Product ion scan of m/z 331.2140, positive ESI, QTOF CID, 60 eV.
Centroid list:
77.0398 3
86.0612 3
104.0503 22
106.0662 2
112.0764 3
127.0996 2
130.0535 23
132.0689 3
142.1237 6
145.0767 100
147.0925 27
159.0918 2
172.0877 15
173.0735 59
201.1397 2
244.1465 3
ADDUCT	[M+H]+
FORMULA	C18H26N4O2
SMILES	Cc1nc2ccc(C(=O)NC(C)(C)CN3CCOCC3)cc2n1C
